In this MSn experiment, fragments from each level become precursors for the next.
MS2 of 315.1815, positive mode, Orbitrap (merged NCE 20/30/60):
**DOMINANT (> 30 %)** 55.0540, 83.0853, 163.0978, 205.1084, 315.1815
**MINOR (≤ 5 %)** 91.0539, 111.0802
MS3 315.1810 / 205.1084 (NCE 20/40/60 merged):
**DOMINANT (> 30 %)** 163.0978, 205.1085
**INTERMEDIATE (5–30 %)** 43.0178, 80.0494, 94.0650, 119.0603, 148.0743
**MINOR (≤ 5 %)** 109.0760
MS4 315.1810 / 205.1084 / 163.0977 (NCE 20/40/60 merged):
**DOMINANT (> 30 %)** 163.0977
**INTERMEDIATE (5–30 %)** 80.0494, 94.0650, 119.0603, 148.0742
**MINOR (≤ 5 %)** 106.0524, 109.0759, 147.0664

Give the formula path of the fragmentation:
C17H23N4O2+, minus C7H10O gives C10H13N4O+, minus C2H2O gives C8H11N4+
What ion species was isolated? [M+H]+
Based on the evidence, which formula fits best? C17H22N4O2
Exam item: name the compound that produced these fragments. N-[4,6-DIMETHYL-3-(5-METHYL-1,2,4-OXADIAZOL-3-YL)PYRIDIN-2-YL]CYCLOHEXANECARBOXAMIDE
Candidate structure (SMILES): Cc1cc(C)c(-c2noc(C)n2)c(NC(=O)C2CCCCC2)n1
